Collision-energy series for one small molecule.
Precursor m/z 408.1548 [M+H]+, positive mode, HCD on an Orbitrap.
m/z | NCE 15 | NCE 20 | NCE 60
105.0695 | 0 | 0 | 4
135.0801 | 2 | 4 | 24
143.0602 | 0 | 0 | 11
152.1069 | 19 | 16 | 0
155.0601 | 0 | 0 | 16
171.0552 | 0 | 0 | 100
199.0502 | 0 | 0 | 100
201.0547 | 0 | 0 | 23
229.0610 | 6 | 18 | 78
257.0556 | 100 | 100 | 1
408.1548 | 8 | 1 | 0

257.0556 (C13H9N2O4+) rules the low-energy spectrum, and 199.0502 (C11H7N2O2+) rules the high-energy one.
fragments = 257.0556 C13H9N2O4+, 229.0610 C12H9N2O3+, 199.0502 C11H7N2O2+, 171.0552 C10H7N2O+, 155.0601 C10H7N2+, 152.1069 C9H14NO+, 143.0602 C9H7N2+, 135.0801 C9H11O+
formula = C22H21N3O5
smiles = COc1ccccc1CCNC(=O)Cn1nc(-c2ccc3c(c2)OCO3)ccc1=O
